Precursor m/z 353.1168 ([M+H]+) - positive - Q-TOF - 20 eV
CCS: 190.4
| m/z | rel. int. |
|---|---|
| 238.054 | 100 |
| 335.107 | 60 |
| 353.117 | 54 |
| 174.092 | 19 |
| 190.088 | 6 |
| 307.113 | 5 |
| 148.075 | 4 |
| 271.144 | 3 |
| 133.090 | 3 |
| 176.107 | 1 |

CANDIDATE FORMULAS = C16H20N2O5S (+0.7 ppm), C10H21N6O4PS (+3.6 ppm), C8H19ClF2N6O5 (+6.2 ppm), C13H24N2O5S2 (-8.9 ppm); 102 CHNOPSFCl formulas within 10 ppm
FORMULA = C16H20N2O5S
GROUPS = carboxylic acid, amide, sulfonamide, benzene ring
SMILES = CC(=O)N1CCCc2cc(S(=O)(=O)NC3CC(C(=O)O)C3)ccc21
